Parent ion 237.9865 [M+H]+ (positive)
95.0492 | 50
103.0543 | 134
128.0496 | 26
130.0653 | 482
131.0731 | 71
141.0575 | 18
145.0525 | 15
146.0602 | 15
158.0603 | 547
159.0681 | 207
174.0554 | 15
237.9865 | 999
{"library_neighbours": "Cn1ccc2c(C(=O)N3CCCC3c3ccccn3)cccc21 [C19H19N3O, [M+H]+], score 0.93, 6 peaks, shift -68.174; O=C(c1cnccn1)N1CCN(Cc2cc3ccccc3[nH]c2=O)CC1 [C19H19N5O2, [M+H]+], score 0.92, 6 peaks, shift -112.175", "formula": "C10H8BrNO", "precursor_ion": "C10H9BrNO+", "fragments": "159.0681 C10H9NO+, 158.0603 C10H8NO+, 130.0653 C9H8N+", "class": "Haloquinolines", "smiles": "Brc1cc(C)c2cccnc2c1O", "name": "Tilbroquinol", "instrument": "Orbitrap ID-X", "collision_energy": "merged NCE 20/60"}
